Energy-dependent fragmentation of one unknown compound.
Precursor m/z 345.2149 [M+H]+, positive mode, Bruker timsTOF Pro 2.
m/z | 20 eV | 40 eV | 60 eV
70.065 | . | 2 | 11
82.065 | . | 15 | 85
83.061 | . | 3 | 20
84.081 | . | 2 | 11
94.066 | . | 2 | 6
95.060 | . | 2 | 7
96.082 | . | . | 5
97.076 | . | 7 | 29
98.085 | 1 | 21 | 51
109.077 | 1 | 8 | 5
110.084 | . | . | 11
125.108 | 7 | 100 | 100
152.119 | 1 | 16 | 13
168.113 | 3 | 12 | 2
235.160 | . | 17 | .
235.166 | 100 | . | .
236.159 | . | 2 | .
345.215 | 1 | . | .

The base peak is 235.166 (C11H19N6+) when the collision energy is low and 125.108 (C7H13N2+) when it is high.
Which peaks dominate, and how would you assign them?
235.166 C11H19N6+, 168.113 C8H14N3O+, 152.119 C8H14N3+, 125.108 C7H13N2+, 110.084 C6H10N2+, 98.085 C5H10N2+, 97.076 C5H9N2+, 84.081 C5H10N+
What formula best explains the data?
C16H24N8O
Give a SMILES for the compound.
c1(CN2CCN(C(C)c3nc(C4CC4)no3)CC2)nnnn1C1CC1
